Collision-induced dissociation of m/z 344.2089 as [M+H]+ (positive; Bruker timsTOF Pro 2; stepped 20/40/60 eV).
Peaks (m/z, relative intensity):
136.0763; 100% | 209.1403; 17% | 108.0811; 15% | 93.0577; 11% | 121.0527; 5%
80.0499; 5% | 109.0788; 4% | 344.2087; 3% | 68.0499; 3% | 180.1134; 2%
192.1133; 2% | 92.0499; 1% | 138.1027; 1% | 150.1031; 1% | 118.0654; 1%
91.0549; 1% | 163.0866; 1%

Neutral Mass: 343.2008
Fragments: 209.1403 C10H17N4O+; 136.0763 C8H10NO+; 108.0811 C7H10N+; 93.0577 C6H7N+; 80.0499 C5H6N+
Formula: C18H25N5O2
Rdbe: 9
Groups: amide; pyrrolidine; pyrazole
Smiles: Cc1c(C2CN(C(=O)c3cc[nH]c3C(C)C)CC2C(N)=O)cnn1C
